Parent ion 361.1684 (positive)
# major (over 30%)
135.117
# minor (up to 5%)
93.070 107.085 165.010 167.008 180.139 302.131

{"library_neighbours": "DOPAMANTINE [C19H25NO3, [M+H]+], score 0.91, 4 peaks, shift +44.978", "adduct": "[M+H]+", "candidate_formulas": "C12H27Cl2FN6O (+1.1 ppm), C20H25ClN2O2 (+1.9 ppm), C18H24N4O2S (-2.4 ppm), C19H30Cl2O2 (-3.2 ppm), C25H25Cl (-9.3 ppm); 75 CHNOPSFCl formulas within 10 ppm", "formula": "C20H25ClN2O2", "fragments": "180.139 C11H18NO+; 165.010 C9H6ClO+; 135.117 C10H15+", "smiles": "NC(=O)CC(NC(=O)C12CC3CC(CC(C3)C1)C2)c1cccc(Cl)c1", "name": "(3R)-3-[(adamantan-1-yl)formamido]-3-(3-chlorophenyl)propanamide", "instrument": "Bruker timsTOF Pro 2", "collision_energy": "40 eV", "ccs": "191.7"}
